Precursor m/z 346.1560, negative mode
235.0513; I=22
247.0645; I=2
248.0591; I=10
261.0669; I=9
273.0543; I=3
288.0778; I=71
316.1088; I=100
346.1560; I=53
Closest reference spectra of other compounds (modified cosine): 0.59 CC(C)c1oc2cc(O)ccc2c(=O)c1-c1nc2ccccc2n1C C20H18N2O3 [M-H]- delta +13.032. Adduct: [M-H]-. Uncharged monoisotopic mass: 347.1634. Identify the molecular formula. C21H21N3O2. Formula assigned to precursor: C21H20N3O2-. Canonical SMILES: n1cc(-c2cccc(NC(=O)c3ccc(OCC)cc3)c2)n2c1CCC2. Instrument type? Orbitrap ID-X, MSn scans merged into one pseudo-MS2. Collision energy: stepped or merged NCE 20/40/45/60.
